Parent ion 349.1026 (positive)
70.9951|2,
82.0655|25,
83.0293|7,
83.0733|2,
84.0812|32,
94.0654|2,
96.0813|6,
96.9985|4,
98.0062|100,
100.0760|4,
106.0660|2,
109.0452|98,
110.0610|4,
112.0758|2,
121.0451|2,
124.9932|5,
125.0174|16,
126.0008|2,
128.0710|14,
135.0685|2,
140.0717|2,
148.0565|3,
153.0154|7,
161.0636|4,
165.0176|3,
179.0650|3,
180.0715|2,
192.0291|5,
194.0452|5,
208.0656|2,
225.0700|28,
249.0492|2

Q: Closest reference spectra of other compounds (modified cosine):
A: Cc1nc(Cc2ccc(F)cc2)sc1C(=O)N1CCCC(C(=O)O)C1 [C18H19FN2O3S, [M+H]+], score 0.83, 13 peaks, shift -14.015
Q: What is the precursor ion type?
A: [M+H]+
Q: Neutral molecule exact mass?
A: 348.0944
Q: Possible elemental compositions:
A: C17H17FN2O3S (+2.7 ppm), C12H23F2O5PS (-5.4 ppm), C11H22ClFN2O5S (+9.0 ppm); 108 CHNOPSFCl formulas within 10 ppm
Q: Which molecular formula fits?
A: C17H17FN2O3S
Q: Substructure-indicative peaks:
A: 109.0452 = fluorobenzyl
Q: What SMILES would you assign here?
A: CC1(C(=O)O)CCN(C(=O)c2cnc(Cc3ccc(F)cc3)s2)C1
Q: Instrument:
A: Bruker timsTOF Pro 2
Q: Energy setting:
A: 60 eV
Q: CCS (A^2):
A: 184.8
